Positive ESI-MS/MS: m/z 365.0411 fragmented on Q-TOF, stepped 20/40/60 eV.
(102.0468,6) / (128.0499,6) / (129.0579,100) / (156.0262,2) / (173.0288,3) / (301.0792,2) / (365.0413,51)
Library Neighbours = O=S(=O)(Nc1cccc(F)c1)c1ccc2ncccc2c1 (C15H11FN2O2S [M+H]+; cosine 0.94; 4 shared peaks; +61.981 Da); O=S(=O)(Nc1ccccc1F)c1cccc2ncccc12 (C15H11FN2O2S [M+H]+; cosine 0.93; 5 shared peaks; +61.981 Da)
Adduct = [M+H]+
Candidate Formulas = C9H16ClF2N4O3PS (+0.3 ppm), C16H10F2N2O4S (+2.4 ppm), C22H8N2O2S (+8.7 ppm), C14H9F5N2O2S (+9.2 ppm); 174 CHNOPSFCl formulas within 10 ppm
Formula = C16H10F2N2O4S
Fragments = 128.0499 C9H6N+
Groups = carboxylic acid; aniline nitrogen; sulfonamide; benzene ring; pyridine; aryl fluoride
Smiles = O=C(O)c1cc(NS(=O)(=O)c2cccc3ncccc23)c(F)cc1F
